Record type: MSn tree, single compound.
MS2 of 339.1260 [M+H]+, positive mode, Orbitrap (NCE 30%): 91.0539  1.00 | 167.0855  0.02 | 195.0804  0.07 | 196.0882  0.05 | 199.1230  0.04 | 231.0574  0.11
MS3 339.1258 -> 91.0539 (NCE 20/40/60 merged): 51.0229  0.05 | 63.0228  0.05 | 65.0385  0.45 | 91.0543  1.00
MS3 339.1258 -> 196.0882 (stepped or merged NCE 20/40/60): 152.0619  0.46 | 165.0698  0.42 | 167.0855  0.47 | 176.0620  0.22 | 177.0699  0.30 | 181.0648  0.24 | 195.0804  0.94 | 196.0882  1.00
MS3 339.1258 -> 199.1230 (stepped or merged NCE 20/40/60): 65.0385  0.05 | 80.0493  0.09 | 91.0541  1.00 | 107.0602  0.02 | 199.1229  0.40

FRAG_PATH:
C20H20ClN2O+ -(C13H13ClN2O)-> C7H7+
C20H20ClN2O+ -(C7H5ClO)-> C13H15N2+
1. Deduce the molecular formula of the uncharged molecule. C20H19ClN2O
2. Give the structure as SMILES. Clc1ccc(OCc2ccccc2)c(CNCc2ccncc2)c1
